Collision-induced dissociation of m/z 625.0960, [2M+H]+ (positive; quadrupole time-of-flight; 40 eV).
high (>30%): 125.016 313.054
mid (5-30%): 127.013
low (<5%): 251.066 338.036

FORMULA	C12H13ClN4O2S
GROUPS	amide, benzene ring, aryl chloride
SMILES	S(C)(=O)c1nncn1CC(=O)NCc1ccc(Cl)cc1
